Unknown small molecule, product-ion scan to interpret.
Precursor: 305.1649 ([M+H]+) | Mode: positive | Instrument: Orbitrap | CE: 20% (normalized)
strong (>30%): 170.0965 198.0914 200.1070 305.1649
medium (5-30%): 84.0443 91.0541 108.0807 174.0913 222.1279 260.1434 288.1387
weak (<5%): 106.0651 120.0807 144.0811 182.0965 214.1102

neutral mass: 304.1576
precursor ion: C20H21N2O+
fragments: 288.1387 C20H18NO+, 260.1434 C19H18N+, 200.1070 C13H14NO+, 198.0914 C13H12NO+, 174.0913 C11H12NO+, 170.0965 C12H12N+, 108.0807 C7H10N+, 91.0541 C7H7+
neutral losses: H3N (ammonia) to 288.1387, CH3NO (formamide (or NH3 + CO)) to 260.1434
formula: C20H20N2O
rdbe: 12
name: 1-benzyl-5-(2-methyl-1H-indol-3-yl)-2-pyrrolidinone
smiles: Cc1[nH]c2ccccc2c1C1CCC(=O)N1Cc1ccccc1
